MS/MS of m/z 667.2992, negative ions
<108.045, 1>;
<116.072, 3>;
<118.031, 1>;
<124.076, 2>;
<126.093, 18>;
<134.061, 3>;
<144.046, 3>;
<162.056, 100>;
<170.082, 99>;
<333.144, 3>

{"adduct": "[2M-H]-", "formula": "C17H22N2O5", "precursor_ion": "C34H43N4O10-", "name": "3-methyl-2-[3-(2-methyl-3-oxo-3,4-dihydro-2H-1,4-benzoxazin-4-yl)propanamido]butanoic acid", "smiles": "CC1Oc2ccccc2N(CCC(=O)NC(C(=O)O)C(C)C)C1=O", "instrument": "Bruker timsTOF Pro 2", "collision_energy": "60 eV", "ccs": "245.4"}
